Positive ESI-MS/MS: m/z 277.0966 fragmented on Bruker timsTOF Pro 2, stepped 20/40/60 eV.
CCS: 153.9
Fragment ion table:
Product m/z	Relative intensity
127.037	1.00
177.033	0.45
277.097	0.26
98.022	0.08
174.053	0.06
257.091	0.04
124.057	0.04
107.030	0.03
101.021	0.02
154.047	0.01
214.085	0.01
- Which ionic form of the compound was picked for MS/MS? [M+H]+
- Neutral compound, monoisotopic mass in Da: 276.0886
- Write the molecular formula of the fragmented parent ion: C12H13F4N2O+
- For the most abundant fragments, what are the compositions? 257.091 C12H12F3N2O+; 177.033 C8H5F4+; 98.022 C2H3F3N+
- Peak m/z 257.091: C12H12F3N2O+
- What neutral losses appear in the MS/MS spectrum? FH (hydrogen fluoride) to 257.091
- Deduce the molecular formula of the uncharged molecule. C12H12F4N2O
- rdbe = 6
- Moieties: urea; benzene ring; trifluoromethyl; aryl fluoride
- Compound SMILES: c1cc(C(NC(=O)NCC=C)C(F)(F)F)ccc1F
- What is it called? 3-(prop-2-en-1-yl)-1-[2,2,2-trifluoro-1-(4-fluorophenyl)ethyl]urea
